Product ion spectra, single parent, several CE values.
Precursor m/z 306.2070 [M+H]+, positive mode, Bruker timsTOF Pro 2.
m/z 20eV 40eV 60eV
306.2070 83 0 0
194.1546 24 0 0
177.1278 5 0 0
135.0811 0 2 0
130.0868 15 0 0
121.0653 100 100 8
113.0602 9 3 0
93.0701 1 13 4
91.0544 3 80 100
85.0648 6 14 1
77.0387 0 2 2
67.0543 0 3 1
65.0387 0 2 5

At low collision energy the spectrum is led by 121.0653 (C8H9O+); at high energy, 91.0544 (C7H7+) takes over.
{"fragments": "194.1546 C12H20NO+, 130.0868 C6H12NO2+, 121.0653 C8H9O+, 93.0701 C7H9+, 91.0544 C7H7+, 85.0648 C5H9O+", "formula": "C18H27NO3", "name": "N-[1-(2-methoxyphenyl)-3-methylbutan-2-yl]oxane-4-carboxamide", "smiles": "COc1ccccc1CC(NC(=O)C1CCOCC1)C(C)C"}
